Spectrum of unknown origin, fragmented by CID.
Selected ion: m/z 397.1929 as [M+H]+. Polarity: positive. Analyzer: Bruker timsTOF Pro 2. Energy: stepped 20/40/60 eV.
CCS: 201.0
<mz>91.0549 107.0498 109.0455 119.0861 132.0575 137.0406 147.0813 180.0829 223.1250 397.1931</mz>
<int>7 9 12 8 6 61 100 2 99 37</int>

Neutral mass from [M+H]+: 397.1929 - 1.0073 = 396.1856 Da.
90 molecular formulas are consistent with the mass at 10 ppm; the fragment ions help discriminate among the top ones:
C20H26F2N2O4 -1.1 ppm, 100%
C23H25FN2O3 +1.8 ppm, 100%
C15H26F6N2O3 +2.2 ppm, 100%
Fragment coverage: C23H25FN2O3 equals C20H26F2N2O4. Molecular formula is C23H25FN2O3 (+1.8 ppm, RDBE 12).
So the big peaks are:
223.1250 C12H16FN2O+, loss of C11H10O2
137.0406 C8H6FO+, loss of C15H20N2O2
109.0455 C7H6F+, loss of C16H20N2O3; fluorobenzyl
Identified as C1CN(C(=O)c2ccc(C)c(F)c2)CCN1C(=O)C1CCCc2c(O)cccc21 (molecular formula C23H25FN2O3).
